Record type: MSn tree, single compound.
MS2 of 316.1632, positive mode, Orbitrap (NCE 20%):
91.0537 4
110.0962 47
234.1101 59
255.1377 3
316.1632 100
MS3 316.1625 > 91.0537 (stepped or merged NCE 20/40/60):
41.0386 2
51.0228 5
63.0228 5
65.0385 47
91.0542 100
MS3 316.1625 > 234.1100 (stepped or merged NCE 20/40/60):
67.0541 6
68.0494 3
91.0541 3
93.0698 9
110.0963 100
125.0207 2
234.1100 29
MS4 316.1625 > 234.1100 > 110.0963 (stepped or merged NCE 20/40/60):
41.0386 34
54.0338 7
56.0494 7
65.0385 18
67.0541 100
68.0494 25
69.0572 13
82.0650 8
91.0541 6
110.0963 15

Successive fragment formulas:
C15H21F3N3O+ -(C8H14F3N3O)-> C7H7+
C15H21F3N3O+ -(C4H6N2)-> C11H15F3NO+ -(C4H3F3O)-> C7H12N+
adduct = [M+H]+
formula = C15H20F3N3O
smiles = Cc1cnn(C2CC3CCC(C2)N3C(=O)CCC(F)(F)F)c1
